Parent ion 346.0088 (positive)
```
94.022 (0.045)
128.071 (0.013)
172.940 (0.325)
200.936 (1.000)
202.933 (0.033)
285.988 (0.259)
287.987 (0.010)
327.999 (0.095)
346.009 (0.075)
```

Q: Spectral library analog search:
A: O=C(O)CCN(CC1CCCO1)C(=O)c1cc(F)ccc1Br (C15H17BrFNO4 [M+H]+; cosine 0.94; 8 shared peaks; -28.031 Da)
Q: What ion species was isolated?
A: [M+H]+
Q: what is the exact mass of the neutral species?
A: 345.0012
Q: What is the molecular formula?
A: C13H13BrFNO4
Q: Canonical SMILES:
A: O=C(O)CC1CN(C(=O)c2cc(F)ccc2Br)CCO1
Q: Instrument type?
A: Bruker timsTOF Pro 2
Q: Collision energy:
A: stepped 20/40/60 eV
Q: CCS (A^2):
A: 159.5
